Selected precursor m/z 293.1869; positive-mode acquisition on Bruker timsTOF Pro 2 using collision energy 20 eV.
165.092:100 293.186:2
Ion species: [M+H]+
Calc. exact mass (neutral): 292.1787
Which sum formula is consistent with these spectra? C16H24N2O3
Predicted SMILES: COc1cc(C)c(CN(C)C(=O)C2CCNC2)cc1OC
